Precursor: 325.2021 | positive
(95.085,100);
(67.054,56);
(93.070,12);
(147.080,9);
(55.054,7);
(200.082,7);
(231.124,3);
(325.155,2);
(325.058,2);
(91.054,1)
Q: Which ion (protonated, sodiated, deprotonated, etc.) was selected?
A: [M+H]+
Q: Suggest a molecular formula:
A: C19H24N4O
Q: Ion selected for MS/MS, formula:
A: C19H25N4O+
Q: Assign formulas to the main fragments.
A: 200.082 C11H10N3O+, 95.085 C7H11+, 93.070 C7H9+, 67.054 C5H7+, 55.054 C4H7+
Q: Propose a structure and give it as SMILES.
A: Cc1cn(-c2ccccc2)nc1NC(=O)N(C)C(C1CC1)C1CC1
Q: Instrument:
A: Orbitrap ID-X
Q: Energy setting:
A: NCE 30
